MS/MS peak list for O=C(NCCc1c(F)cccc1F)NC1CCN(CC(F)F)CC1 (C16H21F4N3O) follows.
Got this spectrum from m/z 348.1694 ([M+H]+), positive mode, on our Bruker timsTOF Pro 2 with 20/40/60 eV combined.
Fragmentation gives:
92.031 7 C3H4F2N+
94.047 8 C3H6F2N+
120.063 15 C5H8F2N+
141.052 16 C8H7F2+
148.094 100 C7H12F2N+
158.078 12 C8H10F2N+
165.120 28 C7H15F2N2+
191.100 55 C8H13F2N2O+
348.170 56 C16H22F4N3O+
